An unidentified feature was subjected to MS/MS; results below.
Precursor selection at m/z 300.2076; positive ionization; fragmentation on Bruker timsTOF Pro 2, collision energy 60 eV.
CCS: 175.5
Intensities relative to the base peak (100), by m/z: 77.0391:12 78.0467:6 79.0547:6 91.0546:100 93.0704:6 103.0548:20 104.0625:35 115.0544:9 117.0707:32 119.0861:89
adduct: [M+H]+
neutral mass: 299.1998
formula: C18H25N3O
rdbe: 8
groups: tertiary amine; benzene ring
smiles: C(c1ccc(CC)cc1)N(Cc1nnc(C(C)C)o1)C1CC1
